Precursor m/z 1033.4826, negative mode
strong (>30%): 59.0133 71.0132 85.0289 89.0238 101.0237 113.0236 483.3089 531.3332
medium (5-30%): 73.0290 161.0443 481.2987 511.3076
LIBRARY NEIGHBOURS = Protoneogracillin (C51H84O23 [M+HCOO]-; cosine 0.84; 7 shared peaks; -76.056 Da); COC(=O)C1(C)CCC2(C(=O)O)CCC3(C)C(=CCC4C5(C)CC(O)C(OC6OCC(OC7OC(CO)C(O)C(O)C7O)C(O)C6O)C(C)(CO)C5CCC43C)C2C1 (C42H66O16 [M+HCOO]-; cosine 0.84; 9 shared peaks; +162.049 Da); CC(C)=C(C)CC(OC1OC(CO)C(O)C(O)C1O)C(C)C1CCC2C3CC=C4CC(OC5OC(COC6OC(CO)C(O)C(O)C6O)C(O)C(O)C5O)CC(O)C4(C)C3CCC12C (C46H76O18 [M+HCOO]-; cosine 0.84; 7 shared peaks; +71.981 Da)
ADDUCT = [M+HCOO]-
FORMULA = C48H76O21
FRAGMENTS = 161.0443 C6H9O5-, 113.0236 C5H5O3-, 101.0237 C4H5O3-, 89.0238 C3H5O3-, 85.0289 C4H5O2-, 73.0290 C3H5O2-, 71.0132 C3H3O2-, 59.0133 C2H3O2-
SMILES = COC(=O)C1(C)CCC2(C(=O)OC3OC(CO)C(O)C(O)C3O)CCC3(C)C(=CCC4C5(C)CC(O)C(OC6OCC(OC7OC(CO)C(O)C(O)C7O)C(O)C6O)C(C)(CO)C5CCC43C)C2C1
NAME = Esculentoside H
MAIN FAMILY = Phytolaccaceae
INSTRUMENT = Orbitrap ID-X
COLLISION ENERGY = NCE 60
